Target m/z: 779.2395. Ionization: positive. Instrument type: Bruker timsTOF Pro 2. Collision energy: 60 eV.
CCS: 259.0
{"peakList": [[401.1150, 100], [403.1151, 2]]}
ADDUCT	[2M+Na]+
FORMULA	C18H22N2O5S
